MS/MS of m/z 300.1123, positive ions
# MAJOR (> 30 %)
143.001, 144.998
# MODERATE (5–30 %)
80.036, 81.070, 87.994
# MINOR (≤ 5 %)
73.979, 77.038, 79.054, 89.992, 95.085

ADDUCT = [M+H]+
NEUTRAL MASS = 299.1037
CANDIDATE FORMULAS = C9H11F2N9O (-1.5 ppm), C11H15ClFN7 (-3.8 ppm), C13H18ClN3O3 (+4.5 ppm), C7H19ClN7O2P (+8.0 ppm); 34 CHNOPSFCl formulas within 10 ppm
FORMULA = C13H18ClN3O3
SMILES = Cn1cc(Cl)c(C(=O)NC2(CC(=O)O)CCCCC2)n1
NAME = 2-[1-(4-chloro-1-methyl-1H-pyrazole-3-amido)cyclohexyl]acetic acid
INSTRUMENT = Bruker timsTOF Pro 2
COLLISION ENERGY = 60 eV
CCS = 164.8
